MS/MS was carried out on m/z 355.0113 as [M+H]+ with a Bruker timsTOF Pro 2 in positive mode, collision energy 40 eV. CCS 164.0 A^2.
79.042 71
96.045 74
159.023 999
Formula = C14H15BrN2O2S
Fragments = 159.023 C5H7N2O2S+; 79.042 C5H5N+
Rdbe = 8
Smiles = CC(C)(NS(=O)(=O)c1cccnc1)c1ccc(Br)cc1
Name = N-[2-(4-bromophenyl)propan-2-yl]pyridine-3-sulfonamide
